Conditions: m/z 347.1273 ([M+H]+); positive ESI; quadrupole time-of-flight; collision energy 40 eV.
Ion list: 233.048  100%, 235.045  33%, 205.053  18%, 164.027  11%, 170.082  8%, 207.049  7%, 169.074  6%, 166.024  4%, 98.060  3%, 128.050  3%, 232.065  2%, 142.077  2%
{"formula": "C17H19ClN4O2", "smiles": "Cc1nn(-c2ccc(C(=O)NC3(C)CCNC3=O)cc2)c(C)c1Cl"}
